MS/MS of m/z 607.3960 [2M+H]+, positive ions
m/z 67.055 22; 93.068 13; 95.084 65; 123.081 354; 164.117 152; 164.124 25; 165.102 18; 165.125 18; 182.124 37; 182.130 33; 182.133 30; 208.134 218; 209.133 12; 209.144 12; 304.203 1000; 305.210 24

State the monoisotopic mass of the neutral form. 303.1947
What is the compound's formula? C17H25N3O2
Main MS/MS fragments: 304.203 C17H26N3O2+, 208.134 C12H18NO2+, 182.130 C9H16N3O+, 164.117 C9H14N3+, 123.081 C8H11O+, 95.084 C7H11+
2D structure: Cc1c(C2OCCC2NC(=O)C2=CCCCCC2)cnn1C
Compound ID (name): N-[(2R,3S)-2-(1,5-dimethyl-1H-pyrazol-4-yl)oxolan-3-yl]cyclohept-1-ene-1-carboxamide
Instrument: Bruker timsTOF Pro 2
CE: stepped 20/40/60 eV
